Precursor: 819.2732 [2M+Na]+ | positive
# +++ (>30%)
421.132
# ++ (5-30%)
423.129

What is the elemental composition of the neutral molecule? C20H22N4O3S
Degrees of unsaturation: 12
Which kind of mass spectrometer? Bruker timsTOF Pro 2
Collision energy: 40 eV
CCS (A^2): 282.1
